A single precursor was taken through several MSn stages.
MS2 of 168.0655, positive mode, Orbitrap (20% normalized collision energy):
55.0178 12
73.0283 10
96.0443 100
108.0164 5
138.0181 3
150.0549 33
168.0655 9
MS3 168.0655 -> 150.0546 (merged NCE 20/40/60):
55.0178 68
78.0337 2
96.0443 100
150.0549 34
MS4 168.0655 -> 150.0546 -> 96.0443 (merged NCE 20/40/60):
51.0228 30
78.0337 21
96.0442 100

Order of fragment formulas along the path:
C8H10NO3+ -(H2O)-> C8H8NO2+ -(C3H2O)-> C5H6NO+
Adduct: [M+H]+
Formula: C8H9NO3
Smiles: O=C(O)CCn1ccccc1=O
